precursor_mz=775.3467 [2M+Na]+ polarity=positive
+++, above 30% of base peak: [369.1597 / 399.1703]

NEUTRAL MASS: 376.1798
FORMULA: C20H25FN2O4
INSTRUMENT: Bruker timsTOF Pro 2
COLLISION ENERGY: 60 eV
CCS: 265.5
